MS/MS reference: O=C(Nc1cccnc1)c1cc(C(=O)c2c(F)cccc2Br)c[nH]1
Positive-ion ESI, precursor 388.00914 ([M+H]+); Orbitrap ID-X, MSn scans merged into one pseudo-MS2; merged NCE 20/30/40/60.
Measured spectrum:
m/e,Int.,Annotation
51.02275,25,C4H3+
52.01801,20,
68.04916,143,C4H6N+
78.03350,72,C5H4N+
95.06002,1000,C5H7N2+
96.04407,45,C5H6NO+
121.03935,109,C6H5N2O+
200.93459,75,C7H3BrFO+
388.00952,98,C17H12BrFN3O2+
